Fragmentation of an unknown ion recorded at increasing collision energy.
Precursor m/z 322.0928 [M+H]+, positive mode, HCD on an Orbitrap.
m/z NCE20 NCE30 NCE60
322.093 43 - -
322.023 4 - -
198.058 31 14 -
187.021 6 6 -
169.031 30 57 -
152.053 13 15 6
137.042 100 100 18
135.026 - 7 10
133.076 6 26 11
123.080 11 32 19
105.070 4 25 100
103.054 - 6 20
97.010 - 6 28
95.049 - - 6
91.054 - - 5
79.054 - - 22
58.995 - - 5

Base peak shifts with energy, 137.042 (C8H9S+) first, then 105.070 (C8H9+) at the top of the ramp.
1. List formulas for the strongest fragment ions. 198.058 C9H12NO2S+, 169.031 C8H9O2S+, 152.053 C8H10NS+, 137.042 C8H9S+, 105.070 C8H9+, 103.054 C8H7+, 97.010 C5H5S+
2. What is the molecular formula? C16H19NO2S2
3. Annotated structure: Cc1ccc(C)c(S(=O)(=O)N2CCC(c3cccs3)C2)c1
